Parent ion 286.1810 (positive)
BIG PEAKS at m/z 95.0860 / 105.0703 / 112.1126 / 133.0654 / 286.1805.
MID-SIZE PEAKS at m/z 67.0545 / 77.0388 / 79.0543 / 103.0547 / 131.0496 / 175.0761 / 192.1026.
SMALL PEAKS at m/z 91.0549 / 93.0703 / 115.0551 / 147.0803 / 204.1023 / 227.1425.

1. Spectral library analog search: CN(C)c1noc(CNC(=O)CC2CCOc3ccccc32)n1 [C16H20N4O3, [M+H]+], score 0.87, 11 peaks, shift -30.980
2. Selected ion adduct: [M+H-H2O]+
3. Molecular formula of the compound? C18H25NO3
4. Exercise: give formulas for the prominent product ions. 133.0654 C9H9O+; 112.1126 C7H14N+; 105.0703 C8H9+
5. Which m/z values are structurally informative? 77.0388 = phenyl
6. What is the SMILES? O=C(CC1CCOc2ccccc21)NCC1(O)CCCCC1
7. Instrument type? Bruker timsTOF Pro 2
8. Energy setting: 20/40/60 eV combined
9. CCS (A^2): 166.5
